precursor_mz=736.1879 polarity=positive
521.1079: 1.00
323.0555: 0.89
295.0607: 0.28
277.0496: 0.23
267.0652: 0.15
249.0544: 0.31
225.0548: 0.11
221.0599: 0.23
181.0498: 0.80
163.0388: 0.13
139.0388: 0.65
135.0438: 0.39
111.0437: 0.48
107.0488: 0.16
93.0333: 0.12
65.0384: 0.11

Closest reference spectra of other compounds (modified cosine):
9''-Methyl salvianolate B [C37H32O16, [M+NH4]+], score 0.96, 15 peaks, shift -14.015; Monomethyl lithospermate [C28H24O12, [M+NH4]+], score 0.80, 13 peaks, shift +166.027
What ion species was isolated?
[M+NH4]+
Molecular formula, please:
C36H30O16
Annotated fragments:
521.1079 C27H21O11+; 323.0555 C18H11O6+; 181.0498 C9H9O4+
The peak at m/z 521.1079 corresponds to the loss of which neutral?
C9H13NO5
Into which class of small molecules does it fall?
Phenylpropanoids and polyketides / 2-arylbenzofuran flavonoids
Biosynthetic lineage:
Shikimates and Phenylpropanoids; Lignans
What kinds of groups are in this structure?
carboxylic acid; ester; phenol; benzene ring
Structural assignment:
O=C(C=Cc1ccc(O)c2c1C(C(=O)OC(Cc1ccc(O)c(O)c1)C(=O)O)C(c1ccc(O)c(O)c1)O2)OC(Cc1ccc(O)c(O)c1)C(=O)O
Identify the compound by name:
Salvianolic acid B
Which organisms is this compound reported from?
Salvia miltiorrhiza, Salvia yunnanensis, Salvia chinensis, Lithospermum erythrorhizon and 10 more
MS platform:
Orbitrap ID-X
CE:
merged NCE 15/20/60
